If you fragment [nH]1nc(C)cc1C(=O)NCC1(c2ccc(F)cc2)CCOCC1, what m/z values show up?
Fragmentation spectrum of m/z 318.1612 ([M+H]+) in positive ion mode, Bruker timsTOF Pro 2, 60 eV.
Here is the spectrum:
Big peaks [>30%]: 109.042. Mid-size peaks [5-30%]: 146.054 [C10H7F+]	147.061 [C10H8F+]. Small peaks [<5%]: 83.030	127.055 [C10H7+]	133.046 [C9H6F+]	159.061 [C11H8F+]	160.068 [C11H9F+].
CCS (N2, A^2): 174.7
